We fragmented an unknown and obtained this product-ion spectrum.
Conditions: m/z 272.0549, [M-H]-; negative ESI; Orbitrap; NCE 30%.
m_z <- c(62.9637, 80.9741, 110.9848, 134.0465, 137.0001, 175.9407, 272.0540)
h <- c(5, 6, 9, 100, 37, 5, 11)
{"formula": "C8H12N5O4P", "name": "Adefovir", "smiles": "Nc1ncnc2c1ncn2CCOCP(=O)(O)O"}
